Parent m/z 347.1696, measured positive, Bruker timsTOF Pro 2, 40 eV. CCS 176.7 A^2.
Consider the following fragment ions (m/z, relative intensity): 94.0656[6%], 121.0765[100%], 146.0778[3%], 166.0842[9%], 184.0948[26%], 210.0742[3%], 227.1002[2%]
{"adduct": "[M+H]+", "candidate_formulas": "C10H19FN10O3 (-0.7 ppm), C15H21F3N4O2 (+1.9 ppm), C10H19F5N8 (-8.6 ppm), C20H21F3N2 (-9.7 ppm), C14H29ClF2N2OS (-9.8 ppm); 59 CHNOPSFCl formulas within 10 ppm", "formula": "C15H21F3N4O2", "smiles": "O=C(NC1CCCc2cn[nH]c21)N1CCCC(O)(C(F)(F)F)CC1"}
